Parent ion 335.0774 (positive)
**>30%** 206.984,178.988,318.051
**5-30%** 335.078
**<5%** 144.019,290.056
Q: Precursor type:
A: [M+H]+
Q: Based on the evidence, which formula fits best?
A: C14H14ClF3N2O2
Q: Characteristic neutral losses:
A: H3N (ammonia) to 318.051
Q: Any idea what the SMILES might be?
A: C(=O)(c1ccc(Cl)c(C(F)(F)F)c1)N1CC(C)C(C(N)=O)C1
Q: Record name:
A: (3S,4S)-1-[4-chloro-3-(trifluoromethyl)benzoyl]-4-methylpyrrolidine-3-carboxamide
Q: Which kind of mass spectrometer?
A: Bruker timsTOF Pro 2
Q: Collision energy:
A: stepped 20/40/60 eV
Q: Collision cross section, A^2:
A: 171.2
